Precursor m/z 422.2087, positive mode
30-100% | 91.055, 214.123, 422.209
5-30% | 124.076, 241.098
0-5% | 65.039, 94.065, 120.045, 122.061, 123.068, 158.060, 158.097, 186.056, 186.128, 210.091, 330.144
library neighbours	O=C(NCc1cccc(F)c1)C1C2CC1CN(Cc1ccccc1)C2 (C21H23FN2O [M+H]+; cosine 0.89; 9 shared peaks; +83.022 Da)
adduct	[M+H]+
neutral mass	421.2002
formula	C24H27N3O4
diagnostic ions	91.055 = benzyl/tropylium
smiles	COC(=O)CNC(=O)c1cccc(NC(=O)C2C3CC2CN(Cc2ccccc2)C3)c1
name	methyl 2-[(3-{3-benzyl-3-azabicyclo[3.1.1]heptane-6-amido}phenyl)formamido]acetate
instrument	Bruker timsTOF Pro 2
collision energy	20/40/60 eV combined
ccs	212.6
